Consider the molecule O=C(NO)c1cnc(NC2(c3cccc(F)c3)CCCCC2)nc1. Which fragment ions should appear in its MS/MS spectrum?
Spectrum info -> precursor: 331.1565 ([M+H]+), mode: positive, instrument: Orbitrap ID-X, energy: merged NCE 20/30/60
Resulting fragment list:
strong (>30%): 155.056 109.045
medium (5-30%): 177.108 137.046 110.035 82.040 81.070
weak (<5%): 331.157 135.061 95.048 55.054 55.029
